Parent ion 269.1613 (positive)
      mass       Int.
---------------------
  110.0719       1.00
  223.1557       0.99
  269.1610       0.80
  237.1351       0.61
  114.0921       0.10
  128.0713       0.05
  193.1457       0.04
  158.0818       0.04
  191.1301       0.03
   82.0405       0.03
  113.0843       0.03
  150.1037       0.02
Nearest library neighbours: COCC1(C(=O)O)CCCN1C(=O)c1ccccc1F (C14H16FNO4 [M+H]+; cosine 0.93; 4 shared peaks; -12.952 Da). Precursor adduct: [M+H]+. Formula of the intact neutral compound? C12H20N4O3. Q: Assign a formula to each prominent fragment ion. 237.1351 C11H17N4O2+, 223.1557 C11H19N4O+, 128.0713 C6H10NO2+, 114.0921 C6H12NO+, 110.0719 C5H8N3+. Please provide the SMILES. C(=O)(O)C1(COC)CCCN1Cc1cnn(CC)n1. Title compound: 1-[(2-ethyl-2H-1,2,3-triazol-4-yl)methyl]-2-(methoxymethyl)pyrrolidine-2-carboxylic acid. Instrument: Bruker timsTOF Pro 2. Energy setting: 20 eV. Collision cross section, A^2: 159.5.
